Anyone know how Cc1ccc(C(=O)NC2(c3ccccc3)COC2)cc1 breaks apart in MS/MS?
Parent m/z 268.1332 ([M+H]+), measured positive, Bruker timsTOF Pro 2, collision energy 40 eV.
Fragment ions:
{"mz": [119.050,118.066,115.055,105.071,103.055,93.071,91.055,77.040], "h": [1.000,0.231,0.091,0.176,0.124,0.081,0.985,0.078], "label": ["C8H7O+","C8H8N+","C9H7+","C8H9+","C8H7+","C7H9+","C7H7+","C6H5+"]}
Collision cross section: 163.2
